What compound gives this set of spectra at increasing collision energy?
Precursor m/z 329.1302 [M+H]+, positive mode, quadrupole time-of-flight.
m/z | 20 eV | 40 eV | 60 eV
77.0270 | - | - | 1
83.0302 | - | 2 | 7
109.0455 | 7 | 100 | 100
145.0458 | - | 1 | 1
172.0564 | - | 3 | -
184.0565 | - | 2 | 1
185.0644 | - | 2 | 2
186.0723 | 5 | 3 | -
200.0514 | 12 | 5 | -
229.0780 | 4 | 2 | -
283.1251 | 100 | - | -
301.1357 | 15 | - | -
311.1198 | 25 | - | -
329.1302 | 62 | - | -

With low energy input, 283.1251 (C17H16FN2O+) is the prominent product ion; with high energy input, 109.0455 (C7H6F+) is.
FRAGMENTS	311.1198 C18H16FN2O2+; 301.1357 C17H18FN2O2+; 283.1251 C17H16FN2O+; 109.0455 C7H6F+
FORMULA	C18H17FN2O3
SMILES	O=C(O)c1ccnc(C(=O)N(Cc2ccc(F)cc2)CC2CC2)c1
